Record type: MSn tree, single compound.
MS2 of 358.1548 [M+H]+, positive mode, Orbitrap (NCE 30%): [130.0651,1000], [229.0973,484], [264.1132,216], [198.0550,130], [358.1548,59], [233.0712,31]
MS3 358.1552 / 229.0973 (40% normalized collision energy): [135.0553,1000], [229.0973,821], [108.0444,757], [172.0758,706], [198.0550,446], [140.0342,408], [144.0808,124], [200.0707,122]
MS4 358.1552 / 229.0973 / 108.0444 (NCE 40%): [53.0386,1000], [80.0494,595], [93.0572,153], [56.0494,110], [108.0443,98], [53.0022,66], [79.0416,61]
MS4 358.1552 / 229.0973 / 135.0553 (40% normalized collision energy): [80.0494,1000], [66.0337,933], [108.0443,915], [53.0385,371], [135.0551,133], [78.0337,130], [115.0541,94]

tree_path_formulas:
C22H20N3O2+, minus C9H7N gives C13H13N2O2+, minus C7H7NO gives C6H6NO+
C22H20N3O2+, minus C9H7N gives C13H13N2O2+, minus C6H6O gives C7H7N2O+
Predicted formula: C22H19N3O2
Deduced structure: c1c(CN(C)C(=O)c2cnccc2Oc2ccccc2)[nH]c2ccccc12
